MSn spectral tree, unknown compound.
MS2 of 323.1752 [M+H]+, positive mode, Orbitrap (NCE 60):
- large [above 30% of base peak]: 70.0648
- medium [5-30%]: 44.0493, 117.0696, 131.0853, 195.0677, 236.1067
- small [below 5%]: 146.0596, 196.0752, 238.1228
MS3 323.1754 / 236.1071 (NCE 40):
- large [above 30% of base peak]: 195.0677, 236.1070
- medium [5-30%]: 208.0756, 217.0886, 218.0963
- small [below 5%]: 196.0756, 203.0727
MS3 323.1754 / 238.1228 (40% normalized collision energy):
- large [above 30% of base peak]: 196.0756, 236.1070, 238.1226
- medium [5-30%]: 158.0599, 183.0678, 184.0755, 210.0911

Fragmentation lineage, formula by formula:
C20H23N2O2+, minus C4H9NO gives C16H14NO+
C20H23N2O2+, minus C4H7NO gives C16H16NO+
1. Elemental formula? C20H22N2O2
2. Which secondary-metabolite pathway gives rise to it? Alkaloids; Tryptophan alkaloids
3. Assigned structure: C=CC12CN(C)C3C4COC(CC41)C1(C(=O)Nc4ccccc41)C32
4. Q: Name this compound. Gelsemine
